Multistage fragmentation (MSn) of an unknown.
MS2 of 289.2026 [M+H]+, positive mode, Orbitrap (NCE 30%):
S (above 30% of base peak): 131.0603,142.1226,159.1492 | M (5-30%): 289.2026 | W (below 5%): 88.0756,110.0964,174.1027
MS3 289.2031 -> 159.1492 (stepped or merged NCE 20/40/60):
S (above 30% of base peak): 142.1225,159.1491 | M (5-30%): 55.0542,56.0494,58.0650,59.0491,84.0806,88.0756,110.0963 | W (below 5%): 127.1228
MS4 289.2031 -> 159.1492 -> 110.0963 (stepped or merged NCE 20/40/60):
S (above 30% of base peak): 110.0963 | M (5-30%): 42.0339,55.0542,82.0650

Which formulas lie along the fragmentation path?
C16H25N4O+ -(C8H6N2)-> C8H19N2O+ -(CH7NO)-> C7H12N+
formula: C16H24N4O
smiles: COCCN1CCC(NCc2ccc3nc[nH]c3c2)CC1
